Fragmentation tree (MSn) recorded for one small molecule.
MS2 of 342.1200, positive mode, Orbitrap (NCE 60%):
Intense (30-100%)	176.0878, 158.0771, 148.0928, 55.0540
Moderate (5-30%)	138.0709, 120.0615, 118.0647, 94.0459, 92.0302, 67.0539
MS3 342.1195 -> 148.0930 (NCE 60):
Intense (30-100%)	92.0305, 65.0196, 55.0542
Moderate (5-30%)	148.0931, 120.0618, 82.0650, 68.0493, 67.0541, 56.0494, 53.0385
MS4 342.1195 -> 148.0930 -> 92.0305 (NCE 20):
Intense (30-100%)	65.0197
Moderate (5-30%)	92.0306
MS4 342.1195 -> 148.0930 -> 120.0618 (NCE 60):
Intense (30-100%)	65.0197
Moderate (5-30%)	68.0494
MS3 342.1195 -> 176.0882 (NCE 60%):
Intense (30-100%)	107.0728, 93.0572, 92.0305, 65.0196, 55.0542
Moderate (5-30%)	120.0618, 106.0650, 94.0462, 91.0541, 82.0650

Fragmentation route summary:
C14H18F2N5OS+ -(C7H6N4OS)-> C7H12F2N+ -(C4H8)-> C3H4F2N+
C14H18F2N5OS+ -(C7H6N4OS)-> C7H12F2N+ -(C2H4)-> C5H8F2N+
C14H18F2N5OS+ -(C6H6N4S)-> C8H12F2NO+
1. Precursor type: [M+H]+
2. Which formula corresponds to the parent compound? C14H17F2N5OS
3. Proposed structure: O=C(Nc1cn[nH]c1-c1nccs1)C1CCN(CC(F)F)CC1
